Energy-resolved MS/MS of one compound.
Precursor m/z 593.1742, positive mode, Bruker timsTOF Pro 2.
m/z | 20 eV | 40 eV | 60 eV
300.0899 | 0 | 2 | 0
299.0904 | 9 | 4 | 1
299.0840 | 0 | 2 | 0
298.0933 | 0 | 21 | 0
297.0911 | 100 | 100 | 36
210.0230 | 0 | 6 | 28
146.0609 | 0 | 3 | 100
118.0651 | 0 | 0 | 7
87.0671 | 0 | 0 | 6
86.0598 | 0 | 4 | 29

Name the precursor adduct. [2M+H]+. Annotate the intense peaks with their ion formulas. 210.0230 C9H8NO3S+; 146.0609 C9H8NO+; 86.0598 C4H8NO+. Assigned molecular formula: C13H16N2O4S. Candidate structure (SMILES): O=C1NCCc2ccc(S(=O)(=O)N3CCOCC3)cc21. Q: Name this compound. 7-(morpholine-4-sulfonyl)-1,2,3,4-tetrahydroisoquinolin-1-one.
